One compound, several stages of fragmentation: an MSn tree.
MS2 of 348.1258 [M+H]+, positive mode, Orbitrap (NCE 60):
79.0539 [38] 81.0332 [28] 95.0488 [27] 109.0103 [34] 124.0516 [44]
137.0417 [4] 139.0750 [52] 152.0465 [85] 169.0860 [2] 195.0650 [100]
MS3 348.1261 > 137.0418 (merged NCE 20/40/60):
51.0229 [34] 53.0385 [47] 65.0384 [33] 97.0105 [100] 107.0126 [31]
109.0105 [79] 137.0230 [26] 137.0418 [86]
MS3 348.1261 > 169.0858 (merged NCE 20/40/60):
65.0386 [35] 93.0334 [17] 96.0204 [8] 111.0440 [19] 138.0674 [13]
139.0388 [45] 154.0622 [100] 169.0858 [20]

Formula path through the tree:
C18H22NO4S+ -(C10H13NO4)-> C8H9S+
C18H22NO4S+ -(C9H9NOS)-> C9H13O3+
Neutral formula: C18H21NO4S
Deduced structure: COc1cc(C(=O)NCC2(c3cccs3)CC2)cc(OC)c1OC
